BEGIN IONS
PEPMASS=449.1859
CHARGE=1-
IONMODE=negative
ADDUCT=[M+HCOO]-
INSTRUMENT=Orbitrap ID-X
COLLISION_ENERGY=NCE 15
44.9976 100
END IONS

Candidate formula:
C20H28N4O3S
Top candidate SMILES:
Cn1cc(S(=O)(=O)N2CCCN(C(=O)c3ccc(C(C)(C)C)cc3)CC2)cn1
